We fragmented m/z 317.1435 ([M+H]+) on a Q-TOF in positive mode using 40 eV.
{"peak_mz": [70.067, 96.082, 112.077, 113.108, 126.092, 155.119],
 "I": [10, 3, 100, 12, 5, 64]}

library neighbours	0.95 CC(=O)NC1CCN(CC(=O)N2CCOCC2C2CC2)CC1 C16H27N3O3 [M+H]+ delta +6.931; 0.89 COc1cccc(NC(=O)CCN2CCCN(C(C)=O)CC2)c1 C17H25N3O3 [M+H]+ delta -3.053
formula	C16H20N4OS
fragments	155.119 C8H15N2O+, 113.108 C6H13N2+, 112.077 C6H10NO+
rdbe	9
groups	amide, tertiary amine, benzene ring, piperidine
smiles	CC(=O)NC1CCN(Cc2nnc(-c3ccccc3)s2)CC1
